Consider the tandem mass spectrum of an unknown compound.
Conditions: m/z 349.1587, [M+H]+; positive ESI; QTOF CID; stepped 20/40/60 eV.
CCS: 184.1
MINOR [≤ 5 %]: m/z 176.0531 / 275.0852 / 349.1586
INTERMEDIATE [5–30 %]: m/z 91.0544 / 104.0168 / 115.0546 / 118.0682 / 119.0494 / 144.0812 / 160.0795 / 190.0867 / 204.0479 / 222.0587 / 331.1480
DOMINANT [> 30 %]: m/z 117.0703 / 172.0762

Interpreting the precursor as [M+H]+ gives M = 349.1587 - 1.0073, i.e. 348.1514 Da.
Considering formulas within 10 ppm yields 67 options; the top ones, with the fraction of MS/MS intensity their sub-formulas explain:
C18H22ClFN4 -0.8 ppm, 71%
C16H18F2N6O +1.2 ppm, 84%
C18H24N2O3S +1.9 ppm, 92%
C12H25N6O2PS +4.9 ppm, 73%
m/z 176.0531 fits C18H24N2O3S (as C10H10NS+) and rules out C16H18F2N6O.
Fragment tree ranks C18H24N2O3S first (+1.9 ppm, RDBE 8).
Main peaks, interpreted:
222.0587 C11H12NO2S+, loss of C7H13NO
204.0479 C11H10NOS+, loss of C7H15NO2
172.0762 C11H10NO+, loss of C7H15NO2S
160.0795 C7H14NOS+, loss of C11H11NO2
144.0812 C10H10N+, loss of C8H15NO3S
118.0682 C5H12NS+, loss of C13H13NO3
91.0544 C7H7+, loss of C11H18N2O3S
Annotation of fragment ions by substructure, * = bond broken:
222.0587 *S(=O)Cc1coc(-c2ccc(C)cc2)n1
172.0762 *Cc1coc(-c2ccc(C)cc2)n1
91.0544 *c1ccc(C)cc1
Result: N-tert-butyl-2-{[2-(4-methylphenyl)-1,3-oxazol-4-yl]methanesulfinyl}propanamide | C18H24N2O3S | Cc1ccc(-c2nc(CS(=O)C(C)C(=O)NC(C)(C)C)co2)cc1
